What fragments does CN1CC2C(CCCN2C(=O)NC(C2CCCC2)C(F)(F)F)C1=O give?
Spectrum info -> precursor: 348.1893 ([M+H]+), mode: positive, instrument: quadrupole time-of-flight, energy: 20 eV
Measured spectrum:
181.0979   100%; 348.1898   44%; 155.1189   28%; 153.1034   12%; 124.0766   2%
CCS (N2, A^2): 180.8
